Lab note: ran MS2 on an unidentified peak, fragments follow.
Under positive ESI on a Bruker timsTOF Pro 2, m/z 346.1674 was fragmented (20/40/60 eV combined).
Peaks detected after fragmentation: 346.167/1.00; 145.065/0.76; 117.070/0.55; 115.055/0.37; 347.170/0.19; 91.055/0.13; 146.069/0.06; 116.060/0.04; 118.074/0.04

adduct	[M+H]+
formula	C20H19N5O
smiles	O=C(c1cccc2c1CCC2)N1CCn2c(nnc2-c2cccnc2)C1
